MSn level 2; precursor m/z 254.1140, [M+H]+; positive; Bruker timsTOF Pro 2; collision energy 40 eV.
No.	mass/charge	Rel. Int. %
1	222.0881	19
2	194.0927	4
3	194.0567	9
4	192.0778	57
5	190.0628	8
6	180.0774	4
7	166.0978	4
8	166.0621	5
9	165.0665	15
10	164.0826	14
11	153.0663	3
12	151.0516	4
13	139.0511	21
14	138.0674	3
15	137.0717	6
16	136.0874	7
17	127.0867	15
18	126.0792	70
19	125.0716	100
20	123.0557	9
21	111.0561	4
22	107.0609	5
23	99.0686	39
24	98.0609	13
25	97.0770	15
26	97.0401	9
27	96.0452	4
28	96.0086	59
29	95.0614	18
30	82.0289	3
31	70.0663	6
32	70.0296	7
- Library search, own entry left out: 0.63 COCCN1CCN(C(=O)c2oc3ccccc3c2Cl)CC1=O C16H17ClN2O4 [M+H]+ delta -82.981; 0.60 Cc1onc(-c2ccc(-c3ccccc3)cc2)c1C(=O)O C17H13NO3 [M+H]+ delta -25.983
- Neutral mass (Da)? 253.1063
- Composition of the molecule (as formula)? C11H15N3O4
- Determine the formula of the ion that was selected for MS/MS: C11H16N3O4+
- Annotated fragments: 222.0881 C10H12N3O3+, 192.0778 C9H10N3O2+, 139.0511 C6H7N2O2+, 126.0792 C6H10N2O+, 125.0716 C6H9N2O+, 99.0686 C5H9NO+, 96.0086 C4H2NO2+, 95.0614 C5H7N2+
- Parent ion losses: CH4O (methanol) to 222.0881
- Resolved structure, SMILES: COCCN1CCN(C(=O)c2ccon2)CC1=O
- Name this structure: 1-(2-methoxyethyl)-4-(1,2-oxazole-3-carbonyl)piperazin-2-one
